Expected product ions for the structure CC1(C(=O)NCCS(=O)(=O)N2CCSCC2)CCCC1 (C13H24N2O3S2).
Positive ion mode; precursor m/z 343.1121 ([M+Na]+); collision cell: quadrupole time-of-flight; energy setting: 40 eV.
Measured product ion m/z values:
83.0849 4 C6H11+
86.0965 3 C5H12N+
96.0443 5 C5H6NO+
105.0710 5
108.0439 14 C6H6NO+
110.0597 3 C6H8NO+
130.0731 3
131.0724 3
139.0996 4 C8H13NO+
154.1227 100 C9H16NO+
156.0836 8
157.0871 6
159.1170 3
219.0242 3
343.1127 50 C13H24N2NaO3S2+
CCS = 182.7
